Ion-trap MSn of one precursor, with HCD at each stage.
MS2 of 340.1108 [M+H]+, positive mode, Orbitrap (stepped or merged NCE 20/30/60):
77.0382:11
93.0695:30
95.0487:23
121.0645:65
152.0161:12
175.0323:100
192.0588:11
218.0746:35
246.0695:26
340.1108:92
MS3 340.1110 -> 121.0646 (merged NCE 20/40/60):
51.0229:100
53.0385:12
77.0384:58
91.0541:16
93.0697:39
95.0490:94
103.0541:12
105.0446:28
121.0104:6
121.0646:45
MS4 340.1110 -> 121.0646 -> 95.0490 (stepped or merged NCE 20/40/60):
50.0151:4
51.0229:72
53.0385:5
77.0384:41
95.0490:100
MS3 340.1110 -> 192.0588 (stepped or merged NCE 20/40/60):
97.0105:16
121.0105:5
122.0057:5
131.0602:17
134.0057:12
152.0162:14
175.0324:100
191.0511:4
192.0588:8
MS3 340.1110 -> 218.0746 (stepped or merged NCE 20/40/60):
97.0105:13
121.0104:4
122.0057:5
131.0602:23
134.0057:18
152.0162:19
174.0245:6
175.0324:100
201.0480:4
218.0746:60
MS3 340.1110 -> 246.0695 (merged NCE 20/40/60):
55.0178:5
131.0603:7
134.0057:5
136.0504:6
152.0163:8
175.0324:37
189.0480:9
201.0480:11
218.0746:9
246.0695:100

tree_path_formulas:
C18H18N3O2S+ -(C10H9N3OS)-> C8H9O+ -(C2H2)-> C6H7O+
C18H18N3O2S+ -(C9H8O2)-> C9H10N3S+
C18H18N3O2S+ -(C7H6O2)-> C11H12N3S+
C18H18N3O2S+ -(C6H6O)-> C12H12N3OS+
Formula: C18H17N3O2S
Smiles: CC(Oc1ccccc1)C(=O)NCc1nccnc1-c1ccsc1
